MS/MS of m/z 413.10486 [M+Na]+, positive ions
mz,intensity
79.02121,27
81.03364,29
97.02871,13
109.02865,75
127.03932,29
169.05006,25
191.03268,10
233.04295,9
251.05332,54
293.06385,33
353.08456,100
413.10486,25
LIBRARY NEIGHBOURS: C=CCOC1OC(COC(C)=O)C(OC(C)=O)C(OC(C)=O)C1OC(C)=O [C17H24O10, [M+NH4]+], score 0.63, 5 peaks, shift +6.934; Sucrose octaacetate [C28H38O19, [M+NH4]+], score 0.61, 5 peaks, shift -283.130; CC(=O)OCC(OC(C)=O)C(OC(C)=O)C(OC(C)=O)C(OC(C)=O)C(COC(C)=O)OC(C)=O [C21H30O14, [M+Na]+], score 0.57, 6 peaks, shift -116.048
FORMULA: C16H22O11
PRECURSOR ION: C16H22NaO11+
FRAGMENTS: 353.08456 C14H18NaO9+; 293.06385 C12H14NaO7+; 251.05332 C10H12NaO6+; 127.03932 C6H7O3+; 109.02865 C6H5O2+
NP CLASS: Carbohydrates; Saccharides
SMILES: CC(=O)OCC1OC(OC(C)=O)C(OC(C)=O)C(OC(C)=O)C1OC(C)=O
NAME: beta-D-Glucose pentaacetate
INSTRUMENT: Orbitrap ID-X
COLLISION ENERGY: stepped or merged NCE 20/30/60
